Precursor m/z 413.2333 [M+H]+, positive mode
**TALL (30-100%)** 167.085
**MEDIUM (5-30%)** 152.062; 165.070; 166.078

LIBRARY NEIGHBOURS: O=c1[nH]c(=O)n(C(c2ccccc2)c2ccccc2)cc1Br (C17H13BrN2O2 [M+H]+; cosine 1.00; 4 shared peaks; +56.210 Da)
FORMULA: C26H28N4O
PRECURSOR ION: C26H29N4O+
FRAGMENTS: 167.085 C13H11+; 166.078 C13H10+; 165.070 C13H9+
SMILES: C1CC1c1nc(C)cc(C(=O)N2CCN(C(c3ccccc3)c3ccccc3)CC2)n1
INSTRUMENT: Orbitrap ID-X
COLLISION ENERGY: 60% (normalized)
